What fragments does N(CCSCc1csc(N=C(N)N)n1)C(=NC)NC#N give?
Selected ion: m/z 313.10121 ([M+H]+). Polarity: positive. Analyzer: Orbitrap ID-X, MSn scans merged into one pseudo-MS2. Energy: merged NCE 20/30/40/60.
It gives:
155.03854	100	C5H7N4S+
113.01667	77	C4H5N2S+
138.01200	48	C5H4N3S+
70.99491	45	C3H3S+
44.97938	34	CHS+
43.02909	17	CH3N2+
296.07491	16	C10H14N7S2+
117.04803	12	C4H9N2S+
86.00577	11	C3H4NS+
313.10153	11	C10H17N8S2+
85.05076	10	C2H5N4+
68.02427	8	C2H2N3+
180.03402	8
69.04462	8	C3H5N2+
111.00107	5	C4H3N2S+
271.07979	5	C9H15N6S2+
